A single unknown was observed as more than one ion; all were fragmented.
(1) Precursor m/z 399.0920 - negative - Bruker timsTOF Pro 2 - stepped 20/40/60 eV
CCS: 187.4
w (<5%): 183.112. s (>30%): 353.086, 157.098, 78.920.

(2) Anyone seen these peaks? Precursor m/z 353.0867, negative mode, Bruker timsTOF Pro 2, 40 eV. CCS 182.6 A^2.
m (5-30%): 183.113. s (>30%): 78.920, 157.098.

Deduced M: 354.0938 from 399.0920 as [M+HCOO]-; 354.0940 from 353.0867 as [M-H]-.
Formula	C16H23BrN2O2
Fragments	from the [M-H]- precursor, 183.113 C9H15N2O2-, 157.098 C7H13N2O2-, 78.920 Br-
Smiles	CC(Cc1ccc(Br)cc1)NC(=O)CNC(=O)C(C)(C)C
Name	N-({[1-(4-bromophenyl)propan-2-yl]carbamoyl}methyl)-2,2-dimethylpropanamide
